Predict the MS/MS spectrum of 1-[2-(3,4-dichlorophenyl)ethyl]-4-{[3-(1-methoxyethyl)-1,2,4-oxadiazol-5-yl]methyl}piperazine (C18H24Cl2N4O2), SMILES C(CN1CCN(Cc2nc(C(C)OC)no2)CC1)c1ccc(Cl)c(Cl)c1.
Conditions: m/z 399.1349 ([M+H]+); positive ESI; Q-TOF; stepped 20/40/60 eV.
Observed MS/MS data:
271.077[1.00] <C13H17Cl2N2+>;172.993[0.22] <C8H7Cl2+>;228.035[0.22] <C11H12Cl2N+>;399.136[0.13] <C18H25Cl2N4O2+>;137.016[0.07] <C8H6Cl+>;98.084[0.07] <C5H10N2+>;341.094[0.06] <C15H19Cl2N4O+>;70.066[0.05] <C4H8N+>;112.100[0.02] <C6H12N2+>;97.077[0.02] <C5H9N2+>;102.047[0.02] <C8H6+>
CCS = 190.2
